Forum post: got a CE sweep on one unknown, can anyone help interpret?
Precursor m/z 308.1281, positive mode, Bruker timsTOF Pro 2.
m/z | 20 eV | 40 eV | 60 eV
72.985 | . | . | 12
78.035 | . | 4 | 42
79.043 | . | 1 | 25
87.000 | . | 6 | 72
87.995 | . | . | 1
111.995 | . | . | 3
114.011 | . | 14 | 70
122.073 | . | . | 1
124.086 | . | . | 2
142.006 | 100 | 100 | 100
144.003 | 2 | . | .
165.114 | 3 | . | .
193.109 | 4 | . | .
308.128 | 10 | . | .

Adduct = [M+H]+
Fragments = 142.006 C6H5ClNO+, 114.011 C5H5ClN+, 79.043 C5H5N+, 78.035 C5H4N+
Formula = C14H18ClN5O
Smiles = O=C(c1cc(Cl)cn1C)N1CCN(c2cnn(C)c2)CC1
Name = 1-(4-chloro-1-methyl-1H-pyrrole-2-carbonyl)-4-(1-methyl-1H-pyrazol-4-yl)piperazine
